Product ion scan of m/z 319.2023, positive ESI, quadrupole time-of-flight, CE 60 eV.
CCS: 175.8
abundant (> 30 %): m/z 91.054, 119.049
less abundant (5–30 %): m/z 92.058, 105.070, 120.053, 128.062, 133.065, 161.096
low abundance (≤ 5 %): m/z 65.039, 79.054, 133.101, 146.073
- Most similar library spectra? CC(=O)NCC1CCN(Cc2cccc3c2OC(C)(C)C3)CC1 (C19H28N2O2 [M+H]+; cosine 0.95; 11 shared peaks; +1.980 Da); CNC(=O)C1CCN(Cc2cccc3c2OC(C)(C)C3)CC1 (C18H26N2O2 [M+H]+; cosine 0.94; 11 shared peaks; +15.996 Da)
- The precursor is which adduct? [M+H]+
- Candidate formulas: C18H26N2O3 (+2.1 ppm), C16H31O4P (-3.1 ppm), C8H24F2N8O3 (+3.4 ppm), C16H23FN6 (-5.7 ppm), C11H23FN8O2 (+7.0 ppm); 17 CHNOPSFCl formulas within 10 ppm
- Suggest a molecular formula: C18H26N2O3
- RDBE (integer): 7
- Connectivity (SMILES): c1ccc2c(c1CN1CCC(C(O)C(N)=O)CC1)OC(C)(C)C2
